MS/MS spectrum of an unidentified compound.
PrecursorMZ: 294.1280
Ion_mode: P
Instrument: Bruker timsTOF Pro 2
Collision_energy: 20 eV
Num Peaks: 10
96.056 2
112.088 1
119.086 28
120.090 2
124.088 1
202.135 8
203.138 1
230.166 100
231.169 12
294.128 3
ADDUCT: [M+H]+
NEUTRAL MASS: 293.1198
FORMULA: C14H19N3O2S
SMILES: n1nc(S(=O)(=O)Cc2cc(C)ccc2C)n(CC)c1C
NAME: 3-[(2,5-dimethylphenyl)methanesulfonyl]-4-ethyl-5-methyl-4H-1,2,4-triazole
